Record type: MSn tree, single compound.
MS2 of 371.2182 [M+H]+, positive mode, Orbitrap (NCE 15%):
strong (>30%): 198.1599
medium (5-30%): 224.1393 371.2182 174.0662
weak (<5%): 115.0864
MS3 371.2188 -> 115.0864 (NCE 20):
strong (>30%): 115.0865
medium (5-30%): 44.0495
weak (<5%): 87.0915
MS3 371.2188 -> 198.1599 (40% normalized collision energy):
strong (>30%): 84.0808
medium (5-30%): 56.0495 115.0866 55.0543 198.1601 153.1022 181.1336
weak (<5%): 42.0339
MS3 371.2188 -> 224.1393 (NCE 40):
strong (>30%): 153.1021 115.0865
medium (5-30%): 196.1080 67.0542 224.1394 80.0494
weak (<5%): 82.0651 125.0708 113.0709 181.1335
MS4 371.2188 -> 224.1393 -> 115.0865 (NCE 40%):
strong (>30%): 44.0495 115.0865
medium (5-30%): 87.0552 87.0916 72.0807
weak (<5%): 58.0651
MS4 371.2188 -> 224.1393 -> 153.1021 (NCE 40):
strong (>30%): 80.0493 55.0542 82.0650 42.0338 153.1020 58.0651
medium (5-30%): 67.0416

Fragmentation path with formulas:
C19H27N6O2+ -(C14H16N4O)-> C5H11N2O+
C19H27N6O2+ -(C9H7N3O)-> C10H20N3O+
C19H27N6O2+ -(C8H9N3)-> C11H18N3O2+ -(C6H7NO)-> C5H11N2O+
C19H27N6O2+ -(C8H9N3)-> C11H18N3O2+ -(C3H5NO)-> C8H13N2O+
What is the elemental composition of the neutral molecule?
C19H26N6O2
Propose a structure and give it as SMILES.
CCN1CCN(C2CCN(C(=O)Nc3ccc(C)c4cn[nH]c34)CC2)C1=O
